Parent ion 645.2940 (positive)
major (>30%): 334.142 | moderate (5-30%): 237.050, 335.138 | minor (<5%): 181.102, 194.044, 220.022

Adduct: [2M+Na]+
Formula: C19H21NO3
Fragments: 334.142 C19H21NNaO3+
Rdbe: 10
Smiles: O=C(C1COCCO1)N1CCCC1c1cccc2ccccc12
Name: 1-(1,4-dioxane-2-carbonyl)-2-(naphthalen-1-yl)pyrrolidine
Instrument: Bruker timsTOF Pro 2
Collision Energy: 60 eV
Ccs: 238.0
